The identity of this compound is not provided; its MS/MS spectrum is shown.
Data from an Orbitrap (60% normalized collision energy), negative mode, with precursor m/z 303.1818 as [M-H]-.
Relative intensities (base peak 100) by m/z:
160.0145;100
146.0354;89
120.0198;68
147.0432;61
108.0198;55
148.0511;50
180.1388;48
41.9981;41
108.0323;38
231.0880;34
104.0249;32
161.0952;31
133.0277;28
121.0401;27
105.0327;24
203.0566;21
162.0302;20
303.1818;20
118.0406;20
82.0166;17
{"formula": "C16H24N4O2", "smiles": "Cc1nn2cc[nH]c(=O)c2c1C(=O)N(CC(C)C)CC(C)C"}
